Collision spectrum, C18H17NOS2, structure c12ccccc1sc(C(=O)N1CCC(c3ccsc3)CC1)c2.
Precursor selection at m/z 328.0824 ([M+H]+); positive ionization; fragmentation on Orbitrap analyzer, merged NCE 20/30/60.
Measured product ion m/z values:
328.0819:54[C18H18NOS2+] 194.0634:5[C10H12NOS+] 161.0054:100[C9H5OS+] 151.0574:3[C9H11S+] 151.0210:5[C8H7OS+] 133.0105:5[C8H5S+] 117.0697:3 97.0104:11[C5H5S+]
